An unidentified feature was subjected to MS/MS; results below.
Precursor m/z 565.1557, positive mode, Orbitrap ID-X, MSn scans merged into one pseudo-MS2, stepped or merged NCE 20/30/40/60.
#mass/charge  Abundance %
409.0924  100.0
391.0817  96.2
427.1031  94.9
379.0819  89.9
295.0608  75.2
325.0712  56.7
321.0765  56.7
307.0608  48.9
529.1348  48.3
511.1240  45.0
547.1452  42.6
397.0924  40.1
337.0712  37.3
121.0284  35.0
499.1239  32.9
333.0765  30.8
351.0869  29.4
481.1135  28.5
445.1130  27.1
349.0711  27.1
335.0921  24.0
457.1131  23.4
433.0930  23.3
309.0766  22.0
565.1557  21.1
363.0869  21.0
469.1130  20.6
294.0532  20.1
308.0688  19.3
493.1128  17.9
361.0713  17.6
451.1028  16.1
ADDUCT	[M+H]+
NEUTRAL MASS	564.1479
FRAGMENTS	427.1031 C22H19O9+, 409.0924 C22H17O8+, 391.0817 C22H15O7+, 379.0819 C21H15O7+, 325.0712 C18H13O6+, 321.0765 C19H13O5+, 307.0608 C18H11O5+, 295.0608 C17H11O5+
FORMULA	C26H28O14
CLASS	Flavonoids / Flavonoid glycosides
GROUPS	phenol, alcohol, benzene ring
SMILES	O=c1cc(-c2ccc(O)cc2)oc2c(C3OC(CO)C(O)C(O)C3O)c(O)c(C3OCC(O)C(O)C3O)c(O)c12
NAME	Corymboside
